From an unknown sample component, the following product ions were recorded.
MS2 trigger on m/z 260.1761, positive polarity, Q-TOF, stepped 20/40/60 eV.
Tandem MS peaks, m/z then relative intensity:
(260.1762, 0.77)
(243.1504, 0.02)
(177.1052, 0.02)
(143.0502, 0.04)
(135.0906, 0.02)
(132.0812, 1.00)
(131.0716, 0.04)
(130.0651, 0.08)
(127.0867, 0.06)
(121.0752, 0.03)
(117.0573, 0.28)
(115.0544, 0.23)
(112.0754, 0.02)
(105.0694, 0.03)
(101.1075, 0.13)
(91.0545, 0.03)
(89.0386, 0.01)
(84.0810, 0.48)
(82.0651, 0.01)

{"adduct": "[M+H]+", "formula": "C15H21N3O", "smiles": "NC1CCCN(C(=O)C2(N)Cc3ccccc3C2)C1"}
